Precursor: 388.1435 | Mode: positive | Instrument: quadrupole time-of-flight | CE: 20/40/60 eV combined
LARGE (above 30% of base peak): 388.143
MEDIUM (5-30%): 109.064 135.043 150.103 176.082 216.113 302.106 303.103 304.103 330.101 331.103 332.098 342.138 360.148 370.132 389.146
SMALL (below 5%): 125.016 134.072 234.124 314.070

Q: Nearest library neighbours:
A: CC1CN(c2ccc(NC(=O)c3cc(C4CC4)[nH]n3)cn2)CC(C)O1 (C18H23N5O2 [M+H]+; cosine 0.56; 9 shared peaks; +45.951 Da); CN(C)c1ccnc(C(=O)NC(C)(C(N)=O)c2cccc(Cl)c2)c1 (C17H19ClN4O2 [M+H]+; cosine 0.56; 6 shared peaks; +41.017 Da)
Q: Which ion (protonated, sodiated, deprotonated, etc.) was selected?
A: [M+H]+
Q: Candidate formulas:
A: C14H26FNO8S (-0.2 ppm), C13H28Cl2N5O2P (+1.2 ppm), C20H22ClN3O3 (+3.2 ppm), C20H22ClF4N (-3.8 ppm), C12H26ClN5O5S (+4.9 ppm); 110 CHNOPSFCl formulas within 10 ppm
Q: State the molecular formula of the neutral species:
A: C20H22ClN3O3
Q: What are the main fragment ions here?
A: 370.132 C20H21ClN3O2+; 360.148 C19H23ClN3O2+; 342.138 C19H21ClN3O+; 330.101 C17H17ClN3O2+; 302.106 C16H17ClN3O+; 216.113 C12H14N3O+; 176.082 C9H10N3O+; 150.103 C8H12N3+
Q: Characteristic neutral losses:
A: H2O (water) to 370.132, CO (carbon monoxide) to 360.148
Q: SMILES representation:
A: CC1CN(c2ccc(NC(=O)C3Cc4cc(Cl)ccc4O3)cn2)CC(C)O1
